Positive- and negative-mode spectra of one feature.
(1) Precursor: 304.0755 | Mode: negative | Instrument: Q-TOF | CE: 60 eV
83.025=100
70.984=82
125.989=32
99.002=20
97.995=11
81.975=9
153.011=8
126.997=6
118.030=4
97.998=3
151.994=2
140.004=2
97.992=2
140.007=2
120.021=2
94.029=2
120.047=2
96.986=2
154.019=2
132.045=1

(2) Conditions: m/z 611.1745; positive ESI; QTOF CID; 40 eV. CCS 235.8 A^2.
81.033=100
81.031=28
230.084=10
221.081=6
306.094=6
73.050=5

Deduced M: 305.0828 from 304.0755 as [M-H]-, 305.0836 from 611.1745 as [2M+H]+.
Q: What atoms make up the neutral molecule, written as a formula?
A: C14H15N3O3S
Q: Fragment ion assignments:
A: from the [M-H]- precursor, 153.011 C6H5N2OS-, 125.989 C4H2N2OS-, 99.002 C3H3N2S-, 97.995 C3H2N2S-, 81.975 C3NS-
Q: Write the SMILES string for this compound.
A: C(=O)(c1csc(NC(C)=O)n1)N(Cc1ccco1)C1CC1
